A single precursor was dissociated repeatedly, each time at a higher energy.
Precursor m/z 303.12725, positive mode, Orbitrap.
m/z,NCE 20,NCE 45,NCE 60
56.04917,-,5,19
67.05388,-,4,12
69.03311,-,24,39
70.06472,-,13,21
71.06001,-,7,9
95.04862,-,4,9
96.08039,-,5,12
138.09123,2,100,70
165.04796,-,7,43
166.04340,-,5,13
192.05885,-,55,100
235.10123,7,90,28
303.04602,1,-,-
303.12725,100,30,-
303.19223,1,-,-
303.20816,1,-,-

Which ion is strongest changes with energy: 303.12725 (C15H19N4OS+) at the low end, 192.05885 (C9H10N3S+) at the high end.
- Which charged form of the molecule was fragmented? [M+H]+
- Annotated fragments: 235.10123 C11H15N4S+; 192.05885 C9H10N3S+; 166.04340 C7H8N3S+; 138.09123 C8H12NO+; 96.08039 C6H10N+; 70.06472 C4H8N+; 69.03311 C4H5O+; 56.04917 C3H6N+
- Determine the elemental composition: C15H18N4OS
- Structure, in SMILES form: Cc1csc2c(N3CCN(C(=O)C4CC4)CC3)ncnc12
